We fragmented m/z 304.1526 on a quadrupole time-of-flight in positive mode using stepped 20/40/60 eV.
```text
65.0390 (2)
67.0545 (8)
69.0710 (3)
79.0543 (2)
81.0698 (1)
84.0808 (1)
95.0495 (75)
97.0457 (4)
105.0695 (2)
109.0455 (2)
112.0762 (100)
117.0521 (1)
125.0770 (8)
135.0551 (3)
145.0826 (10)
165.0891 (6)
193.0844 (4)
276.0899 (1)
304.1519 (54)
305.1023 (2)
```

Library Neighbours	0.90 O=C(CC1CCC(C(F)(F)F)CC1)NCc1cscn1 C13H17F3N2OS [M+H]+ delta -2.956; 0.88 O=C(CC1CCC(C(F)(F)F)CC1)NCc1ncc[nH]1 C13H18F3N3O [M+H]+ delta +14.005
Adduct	[M+H-CH3OH]+
Candidate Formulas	C16H24F3NO3 (+2.1 ppm), C14H21F4N5 (-5.3 ppm), C15H26FNO6 (-8.6 ppm); 30 CHNOPSFCl formulas within 10 ppm
Formula	C16H24F3NO3
Smiles	COC(=O)C1CCCC1NC(=O)CC1CCC(C(F)(F)F)CC1
